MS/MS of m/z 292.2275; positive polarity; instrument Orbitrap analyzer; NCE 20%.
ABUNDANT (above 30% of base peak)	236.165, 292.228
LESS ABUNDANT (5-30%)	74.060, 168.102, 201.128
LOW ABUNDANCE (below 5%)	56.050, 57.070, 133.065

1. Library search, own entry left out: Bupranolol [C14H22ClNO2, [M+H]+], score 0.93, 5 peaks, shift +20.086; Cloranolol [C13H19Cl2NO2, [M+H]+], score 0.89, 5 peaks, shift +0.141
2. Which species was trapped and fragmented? [M+H]+
3. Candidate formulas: C18H29NO2 (+1.4 ppm), C15H30FNO3 (-2.6 ppm), C13H30ClN5 (+4.3 ppm); 4 CHNOPSFCl formulas within 5 ppm
4. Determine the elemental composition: C18H29NO2
5. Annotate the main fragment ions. 236.165 C14H22NO2+; 201.128 C14H17O+; 168.102 C9H14NO2+; 133.065 C9H9O+; 74.060 C3H8NO+; 57.070 C4H9+
6. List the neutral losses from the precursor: C4H8 (butene) to 236.165
7. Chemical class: Phenol ethers
8. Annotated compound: penbutolol
9. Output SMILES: CC(C)(C)NCC(O)COc1ccccc1C1CCCC1
